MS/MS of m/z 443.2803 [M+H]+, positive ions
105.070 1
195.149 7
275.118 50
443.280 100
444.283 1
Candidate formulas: C28H34N4O (-0.5 ppm), C21H31FN10 (+2.9 ppm), C17H37ClF2N8O (-3.8 ppm), C19H42N2O7S (+4.0 ppm), C22H39ClN4O3 (+4.4 ppm); 40 CHNOPSFCl formulas within 5 ppm. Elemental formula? C28H34N4O. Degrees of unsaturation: 14. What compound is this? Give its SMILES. Cc1ccc(Cn2cc(-c3ccncc3)cc2C(=O)N2CCN(C3CCCCC3)CC2)cc1. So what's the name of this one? 1-CYCLOHEXYL-4-{1-[(4-METHYLPHENYL)METHYL]-4-(PYRIDIN-4-YL)-1H-PYRROLE-2-CARBONYL}PIPERAZINE. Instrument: Orbitrap ID-X. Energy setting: NCE 20.
